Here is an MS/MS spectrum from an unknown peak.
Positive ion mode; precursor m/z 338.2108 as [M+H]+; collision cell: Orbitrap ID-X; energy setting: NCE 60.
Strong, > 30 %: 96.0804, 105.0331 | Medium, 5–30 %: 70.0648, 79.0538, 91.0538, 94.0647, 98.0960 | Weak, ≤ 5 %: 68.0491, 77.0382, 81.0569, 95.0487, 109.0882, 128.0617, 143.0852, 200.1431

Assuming [M+H]+, what neutral mass results? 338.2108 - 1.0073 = 337.2035 Da.
5 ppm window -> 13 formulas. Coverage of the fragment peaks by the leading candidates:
C17H28ClN5 +0.6 ppm, 82%
C12H25F2N7O2 -0.8 ppm, 78%
C22H27NO2 -1.9 ppm, 100%
C15H24FN7O +2.6 ppm, 100%
C15H27N7S -4.0 ppm, 82%
Rather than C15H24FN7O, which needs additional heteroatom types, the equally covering C22H27NO2 is selected (-1.9 ppm, RDBE 10).
Explaining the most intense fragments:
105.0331 C7H5O+, loss of C15H23NO; benzoyl
98.0960 C6H12N+, loss of C16H16O2
96.0804 C6H10N+, loss of C16H18O2
94.0647 C6H8N+, loss of C16H20O2
91.0538 C7H7+, loss of C15H21NO2; benzyl/tropylium
79.0538 C6H7+, loss of C16H21NO2
70.0648 C4H8N+, loss of C18H20O2
The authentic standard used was lobeline, C22H27NO2, SMILES CN1C(CC(=O)c2ccccc2)CCCC1CC(O)c1ccccc1.
Pathway/superclass/class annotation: Alkaloids; Lysine alkaloids; Piperidine alkaloids
Reported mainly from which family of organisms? Campanulaceae
